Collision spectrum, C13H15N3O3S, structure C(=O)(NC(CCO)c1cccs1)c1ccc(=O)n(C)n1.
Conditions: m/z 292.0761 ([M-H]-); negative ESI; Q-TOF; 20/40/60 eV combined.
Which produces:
strong (>30%): 292.076 109.041
medium (5-30%): 262.064 152.017
weak (<5%): 247.041 228.078 182.028
